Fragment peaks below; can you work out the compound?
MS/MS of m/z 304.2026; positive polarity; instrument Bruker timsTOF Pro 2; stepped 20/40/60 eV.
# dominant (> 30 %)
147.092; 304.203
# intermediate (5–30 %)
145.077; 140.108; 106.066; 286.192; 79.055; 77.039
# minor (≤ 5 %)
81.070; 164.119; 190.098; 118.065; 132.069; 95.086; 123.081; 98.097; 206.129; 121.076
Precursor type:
[M+H]+
Anyone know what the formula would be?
C17H25N3O2
Compound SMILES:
Cc1ncc2c(n1)CCCC2NC(=O)CC1(O)CCCCC1
